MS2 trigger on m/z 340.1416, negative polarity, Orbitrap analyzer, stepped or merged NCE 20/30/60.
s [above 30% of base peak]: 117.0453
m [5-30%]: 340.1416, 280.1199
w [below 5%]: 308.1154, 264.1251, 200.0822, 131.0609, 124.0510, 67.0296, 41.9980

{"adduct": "[M-H]-", "neutral_mass": "341.1488", "formula": "C17H19N5O3", "fragments": "308.1154 C16H14N5O2-; 280.1199 C15H14N5O-; 264.1251 C15H14N5-; 117.0453 C7H5N2-", "diagnostic_ions": "41.9980 = cyanate", "smiles": "COC(=O)C(C)(Cn1cnc2ccccc21)NC(=O)Cn1cccn1"}
